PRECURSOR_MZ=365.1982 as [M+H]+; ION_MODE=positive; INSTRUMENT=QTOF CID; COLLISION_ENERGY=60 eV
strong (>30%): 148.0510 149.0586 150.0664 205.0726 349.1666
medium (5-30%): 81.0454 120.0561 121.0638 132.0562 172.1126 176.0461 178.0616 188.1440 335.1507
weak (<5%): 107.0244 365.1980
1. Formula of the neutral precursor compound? C21H24N4O2
2. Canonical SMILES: Cn1cnc2[nH]c(=O)cc(C(=O)N3CCc4ccc(C(C)(C)C)cc4C3)c21
